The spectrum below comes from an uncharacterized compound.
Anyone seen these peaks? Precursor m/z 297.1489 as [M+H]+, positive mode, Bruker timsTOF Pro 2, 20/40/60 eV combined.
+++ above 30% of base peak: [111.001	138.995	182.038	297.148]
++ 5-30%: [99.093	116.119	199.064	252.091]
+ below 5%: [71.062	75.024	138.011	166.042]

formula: C14H21ClN4O
smiles: CCNC(=NCCNC(=O)c1ccc(Cl)cc1)NCC
